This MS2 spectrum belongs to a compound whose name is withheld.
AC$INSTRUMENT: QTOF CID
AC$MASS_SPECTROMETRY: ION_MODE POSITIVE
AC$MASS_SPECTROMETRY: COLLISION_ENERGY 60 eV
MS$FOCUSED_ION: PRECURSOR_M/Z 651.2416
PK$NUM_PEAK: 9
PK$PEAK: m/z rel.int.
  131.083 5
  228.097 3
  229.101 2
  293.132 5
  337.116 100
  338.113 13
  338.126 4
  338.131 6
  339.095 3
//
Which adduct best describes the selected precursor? [2M+Na]+. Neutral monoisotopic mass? 314.1267. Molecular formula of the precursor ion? C34H36N4NaO8+. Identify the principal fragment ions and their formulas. 337.116 C17H18N2NaO4+. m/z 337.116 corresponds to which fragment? C17H18N2NaO4+. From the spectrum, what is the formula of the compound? C17H18N2O4. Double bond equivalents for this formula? 10. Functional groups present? carboxylic acid, amide, benzene ring, piperidine. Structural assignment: O=C(Cc1ccon1)N1CCC(C(=O)O)(c2ccccc2)CC1. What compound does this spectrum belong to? 1-[2-(1,2-oxazol-3-yl)acetyl]-4-phenylpiperidine-4-carboxylic acid.
